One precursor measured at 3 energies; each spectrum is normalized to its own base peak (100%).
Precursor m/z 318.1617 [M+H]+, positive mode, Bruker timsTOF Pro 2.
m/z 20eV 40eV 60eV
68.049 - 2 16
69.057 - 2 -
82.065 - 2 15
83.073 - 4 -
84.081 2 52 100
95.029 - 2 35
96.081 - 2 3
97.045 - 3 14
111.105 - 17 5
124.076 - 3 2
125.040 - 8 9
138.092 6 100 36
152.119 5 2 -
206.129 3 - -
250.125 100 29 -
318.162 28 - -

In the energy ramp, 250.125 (C14H17FNO2+) starts as the base peak and 84.081 (C5H10N+) ends as it.
{"formula": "C17H20FN3O2", "smiles": "O=C(CCOc1ccc(F)cc1)N1CCCC1Cn1cccn1"}
